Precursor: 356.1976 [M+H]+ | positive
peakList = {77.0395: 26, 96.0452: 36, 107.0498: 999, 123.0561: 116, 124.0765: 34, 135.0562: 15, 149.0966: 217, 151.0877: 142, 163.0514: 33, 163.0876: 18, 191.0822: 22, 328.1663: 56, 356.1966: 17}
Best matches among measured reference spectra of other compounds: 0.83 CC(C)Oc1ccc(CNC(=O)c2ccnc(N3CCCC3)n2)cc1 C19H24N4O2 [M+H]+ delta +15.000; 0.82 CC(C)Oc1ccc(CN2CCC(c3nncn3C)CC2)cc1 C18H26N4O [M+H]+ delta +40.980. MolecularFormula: C20H25N3O3. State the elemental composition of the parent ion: C20H26N3O3+. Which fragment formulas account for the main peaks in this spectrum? 328.1663 C18H22N3O3+; 151.0877 C8H11N2O+; 149.0966 C10H13O+; 123.0561 C6H7N2O+; 107.0498 C7H7O+. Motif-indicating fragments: 107.0498 = hydroxybenzyl; 77.0395 = phenyl. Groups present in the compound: amide; benzene ring; pyrimidine. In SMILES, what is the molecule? c1nc(C2CCC2)cc(=O)n1CC(=O)NCc1ccc(OCCC)cc1. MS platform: Bruker timsTOF Pro 2. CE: 40 eV. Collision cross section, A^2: 202.0.
